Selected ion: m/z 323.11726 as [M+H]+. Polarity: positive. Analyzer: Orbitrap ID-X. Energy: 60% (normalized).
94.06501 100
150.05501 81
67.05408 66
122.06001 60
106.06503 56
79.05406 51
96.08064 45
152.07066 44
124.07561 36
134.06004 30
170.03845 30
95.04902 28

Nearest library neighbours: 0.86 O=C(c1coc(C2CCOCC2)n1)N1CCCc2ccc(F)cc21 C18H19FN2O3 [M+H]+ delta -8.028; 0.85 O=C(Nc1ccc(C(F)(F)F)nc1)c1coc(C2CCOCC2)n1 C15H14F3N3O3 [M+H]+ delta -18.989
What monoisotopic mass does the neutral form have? 322.1100
Formula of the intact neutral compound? C14H18N4O3S
Hydrogen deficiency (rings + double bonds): 8
Canonical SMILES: CCCc1nnc(NC(=O)c2coc(C3CCOCC3)n2)s1
